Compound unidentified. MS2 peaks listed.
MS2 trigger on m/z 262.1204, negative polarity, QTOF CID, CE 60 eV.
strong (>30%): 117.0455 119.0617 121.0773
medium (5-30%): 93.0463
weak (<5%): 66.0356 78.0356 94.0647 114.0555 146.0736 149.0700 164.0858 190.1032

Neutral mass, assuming [M-H]-: 262.1204 + 1.0073 = 263.1277 Da.
11 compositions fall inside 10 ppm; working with C13H17N3O3 (+2.6 ppm; RDBE 7).
Proposed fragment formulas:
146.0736 C8H8N3-, loss of C5H8O3
121.0773 C7H9N2-, loss of C6H7NO3
119.0617 C7H7N2-, loss of C6H9NO3
117.0455 C7H5N2-, loss of C6H11NO3
93.0463 C5H5N2-, loss of C8H11NO3
78.0356 C5H4N-, loss of C8H12N2O3
Candidate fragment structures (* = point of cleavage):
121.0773 *c1n[nH]c2c1CCCC2
119.0617 *c1n[nH]c2c1CCCC2
The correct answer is 1-(4,5,6,7-tetrahydro-1H-indazole-3-carbonyl)pyrrolidine-3-carboxylic acid, C13H17N3O3, SMILES O=C(O)C1CCN(C(=O)c2n[nH]c3c2CCCC3)C1.
